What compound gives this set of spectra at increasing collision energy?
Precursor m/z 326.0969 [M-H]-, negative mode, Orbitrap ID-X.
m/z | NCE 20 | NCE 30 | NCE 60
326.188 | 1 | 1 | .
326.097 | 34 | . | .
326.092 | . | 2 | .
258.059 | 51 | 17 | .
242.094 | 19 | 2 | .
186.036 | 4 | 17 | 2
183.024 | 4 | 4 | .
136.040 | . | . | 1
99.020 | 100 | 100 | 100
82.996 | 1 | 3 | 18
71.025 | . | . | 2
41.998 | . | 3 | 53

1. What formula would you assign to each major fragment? 242.094 C13H12N3O2-, 99.020 C3H3N2O2-, 82.996 C4H3S-, 41.998 CNO-
2. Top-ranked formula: C17H17N3O2S
3. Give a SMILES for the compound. O=C(CNC(=O)c1cccs1)NCCc1c[nH]c2ccccc12
